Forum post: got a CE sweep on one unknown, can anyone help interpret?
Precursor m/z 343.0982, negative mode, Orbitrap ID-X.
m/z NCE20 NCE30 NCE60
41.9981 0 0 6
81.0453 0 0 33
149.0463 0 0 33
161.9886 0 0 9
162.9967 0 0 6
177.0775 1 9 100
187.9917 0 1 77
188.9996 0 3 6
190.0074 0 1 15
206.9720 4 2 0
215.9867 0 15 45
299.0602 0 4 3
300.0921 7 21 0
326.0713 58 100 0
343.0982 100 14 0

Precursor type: [M-H]-
Candidate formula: C15H16N6O2S
In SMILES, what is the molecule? CCn1nc(C)cc1C(=O)Nc1nc(-c2c[nH]c(C(N)=O)c2)cs1
